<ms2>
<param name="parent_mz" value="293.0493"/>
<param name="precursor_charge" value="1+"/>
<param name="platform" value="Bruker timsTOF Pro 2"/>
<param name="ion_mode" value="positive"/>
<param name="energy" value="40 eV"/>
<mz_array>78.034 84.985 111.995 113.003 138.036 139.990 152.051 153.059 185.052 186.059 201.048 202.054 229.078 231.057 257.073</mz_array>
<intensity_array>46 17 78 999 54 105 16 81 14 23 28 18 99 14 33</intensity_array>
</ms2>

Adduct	[M+H]+
Formula	C14H10ClFN2O2
Smiles	O=C(c1ccncc1Cl)N1CCOc2ccc(F)cc21
